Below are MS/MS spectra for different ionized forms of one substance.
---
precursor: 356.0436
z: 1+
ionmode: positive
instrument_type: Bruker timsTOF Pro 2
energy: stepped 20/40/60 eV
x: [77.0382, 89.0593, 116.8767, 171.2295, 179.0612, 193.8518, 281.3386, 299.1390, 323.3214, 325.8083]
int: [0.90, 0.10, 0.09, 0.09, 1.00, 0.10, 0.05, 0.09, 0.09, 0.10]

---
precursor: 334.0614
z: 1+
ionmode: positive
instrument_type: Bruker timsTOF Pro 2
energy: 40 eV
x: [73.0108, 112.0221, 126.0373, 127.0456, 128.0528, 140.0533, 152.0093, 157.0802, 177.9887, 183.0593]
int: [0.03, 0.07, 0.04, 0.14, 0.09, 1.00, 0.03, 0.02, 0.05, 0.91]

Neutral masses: 333.0544 from 356.0436 as [M+Na]+, 333.0541 from 334.0614 as [M+H]+.
formula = C11H13F2N5OS2
fragments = from the [M+Na]+ precursor, 179.0612 C7H12N2NaS+
smiles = Cc1cnc(C(C)CNC(=O)Nc2nnc(C(F)F)s2)s1
